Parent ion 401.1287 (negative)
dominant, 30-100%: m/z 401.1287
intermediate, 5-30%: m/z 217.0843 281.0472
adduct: [M-H]-
neutral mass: 402.1362
formula: C19H22N4O4S
smiles: CCN(c1ccccc1)S(=O)(=O)c1cc(-c2[nH]ncc2C(=O)N(C)C)oc1C
name: 5-{4-[ETHYL(PHENYL)SULFAMOYL]-5-METHYLFURAN-2-YL}-N,N-DIMETHYL-1H-PYRAZOLE-4-CARBOXAMIDE
instrument: Orbitrap ID-X
collision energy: NCE 20
